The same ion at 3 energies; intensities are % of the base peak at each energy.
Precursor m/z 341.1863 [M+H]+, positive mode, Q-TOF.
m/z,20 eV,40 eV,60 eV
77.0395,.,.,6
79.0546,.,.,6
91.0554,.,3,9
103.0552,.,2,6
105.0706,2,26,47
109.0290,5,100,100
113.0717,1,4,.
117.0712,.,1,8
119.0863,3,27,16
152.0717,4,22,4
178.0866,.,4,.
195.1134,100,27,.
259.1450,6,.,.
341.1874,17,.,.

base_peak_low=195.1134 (C10H15N2O2+); base_peak_high=109.0290 (C6H5O2+)
Formula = C20H24N2O3
Smiles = Cc1ccc(C(=O)N2CCN(C(=O)CCc3ccccc3C)CC2)o1
Name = 1-[4-(5-methylfuran-2-carbonyl)piperazin-1-yl]-3-(2-methylphenyl)propan-1-one
